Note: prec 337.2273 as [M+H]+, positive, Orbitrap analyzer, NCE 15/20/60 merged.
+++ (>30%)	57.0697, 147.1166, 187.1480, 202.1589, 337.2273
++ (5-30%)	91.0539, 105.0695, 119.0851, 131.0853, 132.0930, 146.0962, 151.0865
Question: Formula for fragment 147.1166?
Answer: C11H15+
Question: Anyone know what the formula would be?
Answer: C22H28N2O
Question: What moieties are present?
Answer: amide; benzene ring
Question: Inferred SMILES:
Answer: c1cc(CC(C)C=NNC(=O)Cc2ccccc2)ccc1C(C)(C)C
